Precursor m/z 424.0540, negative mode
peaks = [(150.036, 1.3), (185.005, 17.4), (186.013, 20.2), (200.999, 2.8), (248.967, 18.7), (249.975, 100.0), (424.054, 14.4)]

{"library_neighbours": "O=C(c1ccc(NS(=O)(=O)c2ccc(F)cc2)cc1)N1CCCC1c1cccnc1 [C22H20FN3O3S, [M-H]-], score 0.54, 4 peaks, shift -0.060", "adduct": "[M-H]-", "formula": "C18H17ClFN3O4S", "name": "N-{2-chloro-4-[(2,2-dimethyl-3-oxo-1,2,3,4-tetrahydroquinoxalin-1-yl)sulfonyl]-5-fluorophenyl}acetamide", "smiles": "CC(=O)Nc1cc(F)c(S(=O)(=O)N2c3ccccc3NC(=O)C2(C)C)cc1Cl", "instrument": "Bruker timsTOF Pro 2", "collision_energy": "20 eV", "ccs": "179.5"}
